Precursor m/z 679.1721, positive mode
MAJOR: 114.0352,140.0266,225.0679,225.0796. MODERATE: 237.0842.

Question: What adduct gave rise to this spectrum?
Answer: [2M+H]+
Question: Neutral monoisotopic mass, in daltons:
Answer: 339.0808
Question: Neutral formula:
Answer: C15H18ClN3O2S
Question: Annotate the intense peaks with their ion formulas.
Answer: 225.0796 C11H14ClN2O+, 140.0266 C7H7ClN+, 114.0352 C8H4N+
Question: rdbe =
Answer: 8
Question: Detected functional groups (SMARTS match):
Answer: amide, lactam, secondary amine, thioether, benzene ring, aryl chloride
Question: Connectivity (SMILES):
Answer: CN(C(=O)C1CSCN1)C1CCN(c2ccccc2Cl)C1=O
Question: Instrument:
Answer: Bruker timsTOF Pro 2
Question: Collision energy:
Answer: 60 eV
Question: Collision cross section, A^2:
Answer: 242.0
